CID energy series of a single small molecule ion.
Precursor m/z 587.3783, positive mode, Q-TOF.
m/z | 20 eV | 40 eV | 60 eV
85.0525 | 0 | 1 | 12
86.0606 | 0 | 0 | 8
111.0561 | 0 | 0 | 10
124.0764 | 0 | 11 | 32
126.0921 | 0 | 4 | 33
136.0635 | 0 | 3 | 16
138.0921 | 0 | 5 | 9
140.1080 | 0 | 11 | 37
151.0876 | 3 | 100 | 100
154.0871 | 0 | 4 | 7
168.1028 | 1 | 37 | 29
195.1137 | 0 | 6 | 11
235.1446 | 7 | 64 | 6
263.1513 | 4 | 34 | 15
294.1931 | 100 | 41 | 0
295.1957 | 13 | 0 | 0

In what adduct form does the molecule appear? [2M+H]+. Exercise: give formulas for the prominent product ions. 294.1931 C14H24N5O2+, 263.1513 C13H19N4O2+, 168.1028 C9H14NO2+, 140.1080 C8H14NO+, 136.0635 C5H6N5+, 126.0921 C7H12NO+, 124.0764 C7H10NO+. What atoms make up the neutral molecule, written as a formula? C14H23N5O2. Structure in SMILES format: N1(C(=O)Cn2cc(C(C)NC)nn2)CCOCC1C1CC1. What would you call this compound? 1-(3-cyclopropylmorpholin-4-yl)-2-{4-[1-(methylamino)ethyl]-1H-1,2,3-triazol-1-yl}ethan-1-one.
